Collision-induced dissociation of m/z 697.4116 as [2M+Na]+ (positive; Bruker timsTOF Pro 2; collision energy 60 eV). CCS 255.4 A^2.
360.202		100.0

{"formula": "C16H27N5O3", "precursor_ion": "C32H54N10NaO6+", "fragments": "360.202 C16H27N5NaO3+"}
